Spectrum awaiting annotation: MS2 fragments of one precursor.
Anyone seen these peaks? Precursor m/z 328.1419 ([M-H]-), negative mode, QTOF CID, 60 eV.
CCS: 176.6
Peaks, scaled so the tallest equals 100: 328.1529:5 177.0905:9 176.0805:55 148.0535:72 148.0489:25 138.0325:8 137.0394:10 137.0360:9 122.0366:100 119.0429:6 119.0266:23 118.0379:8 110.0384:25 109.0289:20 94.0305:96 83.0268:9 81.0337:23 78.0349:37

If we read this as [M-H]-, the neutral should be 328.1419 + 1.0073 = 329.1492 Da.
Even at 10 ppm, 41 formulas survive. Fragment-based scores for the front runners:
C16H19N5O3 +1.2 ppm, 100%
C13H20FN5O4 -2.3 ppm, 98%
C10H20N9O2P +4.3 ppm, 100%
C13H23N5O3S -9.1 ppm, 98%
Parsimony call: C16H19N5O3 (+1.2 ppm, RDBE 10) beats C10H20N9O2P, which covers the fragments equally but needs more heteroatom kinds.
Product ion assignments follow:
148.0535 C7H6N3O-, loss of C9H12N2O2
122.0366 C5H4N3O-, loss of C11H14N2O2
94.0305 C5H4NO-, loss of C11H14N4O2
81.0337 C5H5O-, loss of C11H13N5O2
78.0349 C5H4N-, loss of C11H14N4O3
Fragment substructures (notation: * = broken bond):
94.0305 *Oc1ncccc1*
78.0349 *c1cccnc1*
Here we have 2-methoxy-N-[1-(3-oxo-3,4-dihydropyrazin-2-yl)piperidin-3-yl]pyridine-3-carboxamide, C16H19N5O3, whose SMILES is n1cccc(C(=O)NC2CCCN(c3ncc[nH]c3=O)C2)c1OC.
Spatial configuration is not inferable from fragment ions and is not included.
